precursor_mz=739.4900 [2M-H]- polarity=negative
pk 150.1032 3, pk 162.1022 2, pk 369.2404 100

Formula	C20H30N6O
Fragments	369.2404 C20H29N6O-, 150.1032 C8H12N3-
Groups	amide, pyridine, piperidine
Smiles	CCCN(CC)c1ccc(C(=O)N2CCC(c3n[nH]c(CC)n3)CC2)cn1
Name	N-ethyl-5-[4-(5-ethyl-1H-1,2,4-triazol-3-yl)piperidine-1-carbonyl]-N-propylpyridin-2-amine
Instrument	Bruker timsTOF Pro 2
Collision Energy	60 eV
Ccs	285.3
